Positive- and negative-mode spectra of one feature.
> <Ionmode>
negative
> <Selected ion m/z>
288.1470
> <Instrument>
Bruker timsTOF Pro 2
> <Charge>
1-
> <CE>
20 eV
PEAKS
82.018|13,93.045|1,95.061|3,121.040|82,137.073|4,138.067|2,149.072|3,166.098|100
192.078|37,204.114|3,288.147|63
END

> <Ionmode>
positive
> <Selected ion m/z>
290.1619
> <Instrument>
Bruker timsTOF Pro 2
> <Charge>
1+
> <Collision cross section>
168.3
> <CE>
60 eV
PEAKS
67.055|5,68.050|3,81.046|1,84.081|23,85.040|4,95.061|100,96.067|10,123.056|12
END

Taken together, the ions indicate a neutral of 289.1543 from 288.1470 as [M-H]-, 289.1546 from 290.1619 as [M+H]+.
Deduce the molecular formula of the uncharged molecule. C14H19N5O2. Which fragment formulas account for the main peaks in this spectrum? from the [M+H]+ precursor, 123.056 C6H7N2O+; 95.061 C5H7N2+; 85.040 C3H5N2O+; 84.081 C5H10N+; 67.055 C5H7+. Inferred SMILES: Cn1nccc1CC(=O)NC1CCCC1Oc1cn[nH]c1.
